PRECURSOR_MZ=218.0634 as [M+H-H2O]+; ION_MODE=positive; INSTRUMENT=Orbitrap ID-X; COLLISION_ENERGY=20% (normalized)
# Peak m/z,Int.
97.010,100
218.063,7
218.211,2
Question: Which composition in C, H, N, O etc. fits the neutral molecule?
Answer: C12H13NO2S
Question: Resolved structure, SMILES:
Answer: Cc1cc(C(=O)O)c(C)n1Cc1cccs1
